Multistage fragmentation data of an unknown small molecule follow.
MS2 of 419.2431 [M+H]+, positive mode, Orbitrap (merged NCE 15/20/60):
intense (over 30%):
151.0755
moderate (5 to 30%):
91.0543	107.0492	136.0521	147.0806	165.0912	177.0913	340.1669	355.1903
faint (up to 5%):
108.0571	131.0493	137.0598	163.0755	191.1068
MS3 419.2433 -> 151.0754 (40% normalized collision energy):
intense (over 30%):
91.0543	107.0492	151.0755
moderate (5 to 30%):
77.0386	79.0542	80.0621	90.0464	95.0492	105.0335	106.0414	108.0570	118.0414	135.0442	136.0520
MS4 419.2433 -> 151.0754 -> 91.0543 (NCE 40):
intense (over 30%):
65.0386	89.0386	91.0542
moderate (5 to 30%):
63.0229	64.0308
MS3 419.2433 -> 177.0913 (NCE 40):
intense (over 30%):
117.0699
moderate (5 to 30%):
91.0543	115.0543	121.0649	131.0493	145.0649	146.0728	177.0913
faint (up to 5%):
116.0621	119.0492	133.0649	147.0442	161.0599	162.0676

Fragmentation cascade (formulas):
C24H35O6+ -(C15H24O4)-> C9H11O2+ -(C2H4O2)-> C7H7+
C24H35O6+ -(C13H22O4)-> C11H13O2+
FORMULA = C24H34O6
CLASS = Dibenzylbutane lignans
NP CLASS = Shikimates and Phenylpropanoids / Lignans
SMILES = COCC(Cc1ccc(OC)c(OC)c1)C(COC)Cc1ccc(OC)c(OC)c1
NAME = Phyllanthin
REPORTED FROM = Phyllanthus niruri, Phyllanthus amarus and others
